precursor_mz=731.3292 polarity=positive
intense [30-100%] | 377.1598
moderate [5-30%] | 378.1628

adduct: [2M+Na]+
formula: C19H22N4O3
instrument: Bruker timsTOF Pro 2
collision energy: 20 eV
ccs: 261.8
